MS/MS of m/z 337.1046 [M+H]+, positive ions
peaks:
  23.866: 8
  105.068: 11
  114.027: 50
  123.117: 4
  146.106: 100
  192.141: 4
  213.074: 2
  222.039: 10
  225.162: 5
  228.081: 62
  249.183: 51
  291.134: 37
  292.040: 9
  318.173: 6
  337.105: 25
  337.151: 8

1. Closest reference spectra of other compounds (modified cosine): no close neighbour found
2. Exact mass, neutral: 336.0966
3. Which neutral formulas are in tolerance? C9H22Cl2N4O5 (+1.8 ppm), C16H20N2O2S2 (+2.1 ppm), C8H19ClF2N6O2S (+7.9 ppm), C16H17FN2O3S (+8.7 ppm); 90 CHNOPSFCl formulas within 10 ppm
4. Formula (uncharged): C16H20N2O2S2
5. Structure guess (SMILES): CN(C)S(=O)(=O)N(Cc1cccs1)C1Cc2ccccc2C1
6. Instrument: Bruker timsTOF Pro 2
7. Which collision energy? 20 eV
8. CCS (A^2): 185.4
